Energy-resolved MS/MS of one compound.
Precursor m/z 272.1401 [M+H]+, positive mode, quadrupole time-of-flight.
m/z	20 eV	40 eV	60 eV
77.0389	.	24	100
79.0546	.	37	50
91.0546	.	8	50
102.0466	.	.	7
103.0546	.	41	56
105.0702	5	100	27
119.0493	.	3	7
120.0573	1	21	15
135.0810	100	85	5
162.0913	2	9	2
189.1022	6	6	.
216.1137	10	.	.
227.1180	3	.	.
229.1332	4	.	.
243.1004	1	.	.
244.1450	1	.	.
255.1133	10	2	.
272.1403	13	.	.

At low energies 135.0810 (C9H11O+) dominates the spectrum; 77.0389 (C6H5+) does so at high energies.
Fragments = 255.1133 C15H15N2O2+, 216.1137 C12H14N3O+, 135.0810 C9H11O+, 120.0573 C6H6N3+, 105.0702 C8H9+, 103.0546 C8H7+, 91.0546 C7H7+, 79.0546 C6H7+
Formula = C15H17N3O2
Smiles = CCc1nc(C#N)c(NCCc2ccc(OC)cc2)o1
